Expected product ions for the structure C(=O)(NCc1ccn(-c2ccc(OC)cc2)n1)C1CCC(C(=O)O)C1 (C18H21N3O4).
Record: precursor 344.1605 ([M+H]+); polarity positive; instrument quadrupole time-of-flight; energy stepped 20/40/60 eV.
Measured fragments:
67.055=2 <C5H7+>; 117.058=3; 129.058=4; 132.045=3 <C8H6NO+>; 143.061=5 <C9H7N2+>; 144.069=5 <C9H8N2+>; 145.053=3; 155.061=3 <C10H7N2+>; 156.069=10 <C10H8N2+>; 160.076=4; 171.056=4 <C10H7N2O+>; 172.064=7 <C10H8N2O+>; 187.087=100 <C11H11N2O+>; 326.151=3 <C18H20N3O3+>; 344.161=14 <C18H22N3O4+>
